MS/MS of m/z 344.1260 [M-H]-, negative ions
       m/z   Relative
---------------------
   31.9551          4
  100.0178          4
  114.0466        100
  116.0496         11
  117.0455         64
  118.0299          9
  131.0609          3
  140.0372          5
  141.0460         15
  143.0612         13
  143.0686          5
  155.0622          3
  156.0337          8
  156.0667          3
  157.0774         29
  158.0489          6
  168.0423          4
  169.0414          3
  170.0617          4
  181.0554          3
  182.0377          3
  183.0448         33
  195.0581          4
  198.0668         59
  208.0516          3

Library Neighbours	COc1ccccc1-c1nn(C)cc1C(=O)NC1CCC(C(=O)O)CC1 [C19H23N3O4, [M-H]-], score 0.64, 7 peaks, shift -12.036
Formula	C17H19N3O5
Fragments	157.0774 C10H9N2-; 143.0612 C9H7N2-; 141.0460 C9H5N2-
Groups	carboxylic acid, amide, methoxy, benzene ring, morpholine, pyrazole
Smiles	COc1ccccc1-c1nn(C)cc1C(=O)N1CCOC(C(=O)O)C1
Instrument	Bruker timsTOF Pro 2
Collision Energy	60 eV
Ccs	183.2
